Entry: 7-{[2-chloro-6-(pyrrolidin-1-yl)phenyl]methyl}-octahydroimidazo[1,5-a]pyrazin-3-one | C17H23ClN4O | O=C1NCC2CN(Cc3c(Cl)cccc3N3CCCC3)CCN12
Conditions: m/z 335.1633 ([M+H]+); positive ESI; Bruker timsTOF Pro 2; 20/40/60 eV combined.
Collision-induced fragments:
- Minor [<5%]: 131.0744 [C9H9N+] / 144.0819 [C10H10N+] / 152.0270 [C8H7ClN+] / 157.0893 [C11H11N+] / 158.0967 [C11H12N+] / 192.0580 [C11H11ClN+]
- Moderate [5-30%]: 117.0582 [C8H7N+] / 125.0161 [C7H6Cl+]
- Major [>30%]: 194.0739 [C11H13ClN+]
